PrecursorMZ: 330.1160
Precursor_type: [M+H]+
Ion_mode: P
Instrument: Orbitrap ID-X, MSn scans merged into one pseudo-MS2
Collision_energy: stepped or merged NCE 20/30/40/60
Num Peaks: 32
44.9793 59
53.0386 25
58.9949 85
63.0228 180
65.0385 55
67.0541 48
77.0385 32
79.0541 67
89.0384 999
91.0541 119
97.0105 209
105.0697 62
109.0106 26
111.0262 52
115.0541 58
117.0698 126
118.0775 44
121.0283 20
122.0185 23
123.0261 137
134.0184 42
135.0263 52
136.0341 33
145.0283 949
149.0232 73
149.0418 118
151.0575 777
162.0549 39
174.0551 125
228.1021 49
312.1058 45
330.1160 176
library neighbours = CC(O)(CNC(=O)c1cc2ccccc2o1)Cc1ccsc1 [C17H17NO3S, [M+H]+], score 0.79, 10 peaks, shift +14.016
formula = C18H19NO3S
groups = amide; alcohol; benzene ring; furan; thiophene
smiles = O=C(NCCC(CCO)c1cccs1)c1cc2ccccc2o1
